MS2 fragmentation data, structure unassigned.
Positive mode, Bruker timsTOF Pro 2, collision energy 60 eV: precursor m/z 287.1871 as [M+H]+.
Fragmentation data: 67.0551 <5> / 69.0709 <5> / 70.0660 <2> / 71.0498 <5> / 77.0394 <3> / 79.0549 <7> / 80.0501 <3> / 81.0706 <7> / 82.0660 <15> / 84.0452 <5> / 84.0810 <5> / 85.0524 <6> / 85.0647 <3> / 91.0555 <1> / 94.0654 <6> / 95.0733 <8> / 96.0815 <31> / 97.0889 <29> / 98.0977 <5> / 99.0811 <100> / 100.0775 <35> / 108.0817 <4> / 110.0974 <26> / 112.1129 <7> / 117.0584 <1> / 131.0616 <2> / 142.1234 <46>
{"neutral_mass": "286.1794", "precursor_ion": "C16H23N4O+", "fragments": "142.1234 C8H16NO+, 110.0974 C7H12N+, 100.0775 C5H10NO+, 99.0811 C6H11O+, 97.0889 C6H11N+, 96.0815 C6H10N+, 95.0733 C6H9N+, 82.0660 C5H8N+", "formula": "C16H22N4O", "rdbe": "8", "groups": "methoxy; tertiary amine; benzene ring; piperidine", "smiles": "COC1CN(Cc2ncnn2-c2ccccc2)CCC1C"}
